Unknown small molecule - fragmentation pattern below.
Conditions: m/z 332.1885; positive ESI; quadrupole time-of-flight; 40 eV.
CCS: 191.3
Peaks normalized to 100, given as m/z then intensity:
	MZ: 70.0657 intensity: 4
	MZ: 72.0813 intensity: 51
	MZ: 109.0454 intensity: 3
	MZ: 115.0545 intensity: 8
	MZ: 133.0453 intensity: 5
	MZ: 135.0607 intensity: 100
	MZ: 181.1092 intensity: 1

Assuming [M+H]+, what neutral mass results? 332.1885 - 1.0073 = 331.1812 Da.
Within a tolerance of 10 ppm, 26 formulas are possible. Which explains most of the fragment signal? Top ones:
C17H22FN5O +1.2 ppm, 100%
C14H23F2N5O2 -2.3 ppm, 92%
C12H25N7O2S +6.6 ppm, 95%
On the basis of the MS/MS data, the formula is C17H22FN5O (+1.2 ppm; 9 rings and double bonds).
Fragment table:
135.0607 C9H8F+, loss of C8H15N5O
133.0453 C9H6F+, loss of C8H17N5O
115.0545 C9H7+, loss of C8H16FN5O
109.0454 C7H6F+, loss of C10H17N5O; fluorobenzyl
72.0813 C4H10N+, loss of C13H13FN4O
70.0657 C4H8N+, loss of C13H15FN4O
These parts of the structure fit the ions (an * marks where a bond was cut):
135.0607 *C1CCc2cc(F)ccc21
133.0453 *C1CCc2cc(F)ccc21
115.0545 *c1ccc2c(c1)CCC2*
109.0454 *Cc1cc(F)ccc1*
So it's CN(C)CCn1cc(NC(=O)NC2CCc3cc(F)ccc32)cn1, which fits C17H22FN5O.
